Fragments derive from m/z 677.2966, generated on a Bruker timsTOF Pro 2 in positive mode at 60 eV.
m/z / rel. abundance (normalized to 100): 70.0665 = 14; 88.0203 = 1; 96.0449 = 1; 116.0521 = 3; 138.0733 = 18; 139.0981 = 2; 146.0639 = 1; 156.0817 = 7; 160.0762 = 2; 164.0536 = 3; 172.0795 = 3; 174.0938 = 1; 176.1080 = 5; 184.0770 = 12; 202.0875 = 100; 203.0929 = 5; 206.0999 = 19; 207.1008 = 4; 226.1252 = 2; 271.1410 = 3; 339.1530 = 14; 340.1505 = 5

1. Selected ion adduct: [2M+H]+
2. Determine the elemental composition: C17H20F2N2O3
3. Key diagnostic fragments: 70.0665 = pyrrolinium (proline/pyrrolidine immonium)
4. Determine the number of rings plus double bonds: 8
5. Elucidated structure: O=C1Cc2cc(CCCC(=O)N3CCC(OC(F)F)C3)ccc2N1
